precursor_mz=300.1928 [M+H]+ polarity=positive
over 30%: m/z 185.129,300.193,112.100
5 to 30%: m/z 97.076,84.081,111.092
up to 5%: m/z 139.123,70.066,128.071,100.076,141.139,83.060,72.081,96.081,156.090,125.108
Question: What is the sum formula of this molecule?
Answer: C14H25N3O4
Question: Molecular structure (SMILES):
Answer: CC(C(=O)O)N1CCN(C(C)C(=O)N2CCOCC2)CC1
Question: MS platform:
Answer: Bruker timsTOF Pro 2
Question: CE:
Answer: stepped 20/40/60 eV
Question: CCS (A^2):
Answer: 171.9
